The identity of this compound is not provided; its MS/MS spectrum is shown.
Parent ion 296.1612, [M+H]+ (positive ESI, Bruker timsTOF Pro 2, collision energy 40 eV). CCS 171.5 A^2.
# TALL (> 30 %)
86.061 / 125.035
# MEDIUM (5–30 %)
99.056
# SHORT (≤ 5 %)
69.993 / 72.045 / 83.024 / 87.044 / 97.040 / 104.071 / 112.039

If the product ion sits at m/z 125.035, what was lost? C9H17NO2. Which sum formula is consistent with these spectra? C14H21N3O4. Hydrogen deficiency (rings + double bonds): 6. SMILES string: Cc1cc(NC(=O)NCCCC(=O)OC2CCCC2)no1.
